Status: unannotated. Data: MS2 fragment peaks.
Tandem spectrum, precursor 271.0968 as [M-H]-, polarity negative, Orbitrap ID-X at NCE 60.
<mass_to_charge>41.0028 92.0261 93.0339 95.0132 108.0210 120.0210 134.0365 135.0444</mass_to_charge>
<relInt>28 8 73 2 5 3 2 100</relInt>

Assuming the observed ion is [M-H]-, M is 271.0968 + 1.0073 = 272.1041 Da.
Entry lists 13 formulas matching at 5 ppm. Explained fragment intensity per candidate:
C11H17ClN4O2 +0.3 ppm, 100%
C10H17N4O3P +0.9 ppm, 100%
C16H16O4 -2.9 ppm, 100%
Fragment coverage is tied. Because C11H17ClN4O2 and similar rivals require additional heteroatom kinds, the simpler C16H16O4 is chosen (-2.9 ppm; RDBE 9).
Explaining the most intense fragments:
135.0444 C8H7O2-, loss of C8H8O2
108.0210 C6H4O2-, loss of C10H11O2
93.0339 C6H5O-, loss of C10H10O3
92.0261 C6H4O-, loss of C10H11O3
41.0028 C2HO-, loss of C14H14O3
Here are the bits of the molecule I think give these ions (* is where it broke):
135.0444 *CC(=O)c1ccc(O)cc1
108.0210 *Oc1cc(O)ccc1*
93.0339 *c1ccc(O)cc1
92.0261 *c1ccc(O)cc1
npclassifier: Shikimates and Phenylpropanoids; Flavonoids
Family-level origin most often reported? Asparagaceae
Annotated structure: Loureirin C (C16H16O4), COc1cc(O)ccc1CCC(=O)c1ccc(O)cc1
